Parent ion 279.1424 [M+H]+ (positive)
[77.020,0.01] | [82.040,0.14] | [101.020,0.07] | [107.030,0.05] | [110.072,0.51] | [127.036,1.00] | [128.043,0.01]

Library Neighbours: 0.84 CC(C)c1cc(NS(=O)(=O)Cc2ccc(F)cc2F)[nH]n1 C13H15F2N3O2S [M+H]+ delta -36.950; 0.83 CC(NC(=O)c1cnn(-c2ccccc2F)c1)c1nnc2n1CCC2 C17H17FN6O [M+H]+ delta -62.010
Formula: C14H16F2N4
Fragments: 127.036 C7H5F2+, 110.072 C5H8N3+, 107.030 C7H4F+, 82.040 C3H4N3+
Rdbe: 8
Smiles: c1(C(C)NCc2c(F)cccc2F)nnc2n1CCC2
Instrument: Bruker timsTOF Pro 2
Collision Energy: 60 eV
Ccs: 157.7
